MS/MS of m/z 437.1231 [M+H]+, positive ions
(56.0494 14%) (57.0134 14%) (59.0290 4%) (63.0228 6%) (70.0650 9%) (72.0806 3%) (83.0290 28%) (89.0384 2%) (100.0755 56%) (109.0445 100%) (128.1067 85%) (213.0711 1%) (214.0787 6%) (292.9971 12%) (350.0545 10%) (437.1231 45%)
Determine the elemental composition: C21H26BrFN2O2. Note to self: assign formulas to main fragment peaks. 292.9971 C14H11BrFO+; 214.0787 C14H11FO+; 128.1067 C7H14NO+; 109.0445 C7H6F+; 100.0755 C5H10NO+; 72.0806 C4H10N+; 70.0650 C4H8N+; 56.0494 C3H6N+. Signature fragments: 109.0445 = fluorobenzyl; 100.0755 = methylene-morpholinium. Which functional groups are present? secondary amine, tertiary amine, benzene ring, morpholine, aryl fluoride, aryl bromide. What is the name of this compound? N-{5-bromo-2-[(2-fluorobenzyl)oxy]benzyl}-N-[3-(4-morpholinyl)propyl]amine. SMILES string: Fc1ccccc1COc1ccc(Br)cc1CNCCCN1CCOCC1. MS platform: Orbitrap ID-X, MSn scans merged into one pseudo-MS2. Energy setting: stepped or merged NCE 20/30/40/60.
